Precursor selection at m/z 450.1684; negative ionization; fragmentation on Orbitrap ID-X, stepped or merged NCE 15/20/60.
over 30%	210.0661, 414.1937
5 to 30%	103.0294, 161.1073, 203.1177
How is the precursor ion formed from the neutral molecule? [M+Cl]-
Neutral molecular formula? C24H25N5O2
In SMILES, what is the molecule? CC(=O)N1CC(C)(C)c2ccc(NC(=O)c3cccnc3NCc3ccncc3)cc21
